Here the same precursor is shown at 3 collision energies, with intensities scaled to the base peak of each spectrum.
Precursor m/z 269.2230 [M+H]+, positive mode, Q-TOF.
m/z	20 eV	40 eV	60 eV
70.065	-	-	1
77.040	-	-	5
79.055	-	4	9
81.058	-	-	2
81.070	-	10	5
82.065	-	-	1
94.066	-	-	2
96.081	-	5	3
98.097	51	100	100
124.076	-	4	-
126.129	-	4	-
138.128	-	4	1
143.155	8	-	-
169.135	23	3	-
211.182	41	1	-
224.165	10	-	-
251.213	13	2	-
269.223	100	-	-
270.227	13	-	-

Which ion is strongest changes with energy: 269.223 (C15H29N2O2+) at the low end, 98.097 (C6H12N+) at the high end.
Question: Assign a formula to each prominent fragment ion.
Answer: 251.213 C15H27N2O+; 224.165 C13H22NO2+; 211.182 C12H23N2O+; 169.135 C9H17N2O+; 98.097 C6H12N+
Question: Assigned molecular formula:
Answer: C15H28N2O2
Question: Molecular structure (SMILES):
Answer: CCNCC1CCN(C(=O)C2CCOC2CC)CC1
